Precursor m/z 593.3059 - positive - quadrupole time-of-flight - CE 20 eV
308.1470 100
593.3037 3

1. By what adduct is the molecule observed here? [2M+Na]+
2. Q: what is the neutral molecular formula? C14H23NO5
3. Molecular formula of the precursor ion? C28H46N2NaO10+
4. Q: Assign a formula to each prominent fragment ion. 308.1470 C14H23NNaO5+
